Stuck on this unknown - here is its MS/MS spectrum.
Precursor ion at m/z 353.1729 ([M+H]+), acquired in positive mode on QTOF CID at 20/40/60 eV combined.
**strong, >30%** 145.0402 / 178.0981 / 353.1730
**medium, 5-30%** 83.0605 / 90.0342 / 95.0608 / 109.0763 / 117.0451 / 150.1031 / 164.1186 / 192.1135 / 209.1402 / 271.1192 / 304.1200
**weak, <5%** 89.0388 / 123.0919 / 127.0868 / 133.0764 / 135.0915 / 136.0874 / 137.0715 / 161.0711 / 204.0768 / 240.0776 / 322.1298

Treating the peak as [M+H]+ leaves a neutral of 353.1729 - 1.0073 = 352.1656 Da.
Q: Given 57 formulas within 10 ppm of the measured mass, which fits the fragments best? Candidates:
C15H21FN6O3 -0.8 ppm, 91%
C18H20N6O2 +2.4 ppm, 97%
C13H21ClN10 +4.8 ppm, 94%
Assigned: C18H20N6O2; ppm error +2.4; rings + double bonds 12.
Fragment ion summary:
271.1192 C14H15N4O2+, loss of C4H6N2
209.1402 C10H17N4O+, loss of C8H4N2O
192.1135 C10H14N3O+, loss of C8H7N3O
178.0981 C9H12N3O+, loss of C9H9N3O
150.1031 C8H12N3+, loss of C10H9N3O2
145.0402 C8H5N2O+, loss of C10H16N4O
117.0451 C7H5N2+, loss of C11H16N4O2
95.0608 C5H7N2+, loss of C13H14N4O2
90.0342 C6H4N+, loss of C12H17N5O2
Suggested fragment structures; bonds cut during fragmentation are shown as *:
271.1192 *C1C(NC(=O)c2n[nH]c3ccccc23)CCC(=O)N1C
209.1402 *NC1CCC(=O)N(C)C1c1cncn1C
192.1135 *C1CCC(=O)N(C)C1c1cncn1C
145.0402 *C(=O)c1n[nH]c2ccccc12
Top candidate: N-[(2R,3R)-1-methyl-2-(1-methyl-1H-imidazol-5-yl)-6-oxopiperidin-3-yl]-1H-indazole-3-carboxamide, C18H20N6O2, SMILES CN1C(=O)CCC(NC(=O)c2n[nH]c3ccccc23)C1c1cncn1C
